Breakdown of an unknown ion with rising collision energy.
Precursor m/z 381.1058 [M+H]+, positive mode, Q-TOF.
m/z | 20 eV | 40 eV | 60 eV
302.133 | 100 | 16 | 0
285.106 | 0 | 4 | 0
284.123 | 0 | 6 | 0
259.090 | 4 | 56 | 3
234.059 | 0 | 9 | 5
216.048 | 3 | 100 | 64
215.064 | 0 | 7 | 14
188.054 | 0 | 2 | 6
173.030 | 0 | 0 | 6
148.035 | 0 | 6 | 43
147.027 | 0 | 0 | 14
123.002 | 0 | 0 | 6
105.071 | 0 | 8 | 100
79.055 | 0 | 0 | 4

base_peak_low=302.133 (C16H20N3OS+); base_peak_high=105.071 (C8H9+)
{"fragments": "302.133 C16H20N3OS+; 259.090 C14H15N2OS+; 216.048 C12H10NOS+; 215.064 C12H11N2S+; 105.071 C8H9+", "formula": "C16H20N4O3S2", "smiles": "Cc1ccc(Cc2nc(C(=O)N3CCN(S(N)(=O)=O)CC3)cs2)cc1"}
